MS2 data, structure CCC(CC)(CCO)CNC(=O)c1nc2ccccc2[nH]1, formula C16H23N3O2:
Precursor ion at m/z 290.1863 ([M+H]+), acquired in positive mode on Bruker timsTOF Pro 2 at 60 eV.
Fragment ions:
TALL [> 30 %] | 90.0343	117.0453 [C7H5N2+]	119.0610 [C7H7N2+]	145.0401 [C8H5N2O+]
MEDIUM [5–30 %] | 92.0499
SHORT [≤ 5 %] | 144.0559 [C8H6N3+]	163.0515
Collision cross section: 170.5
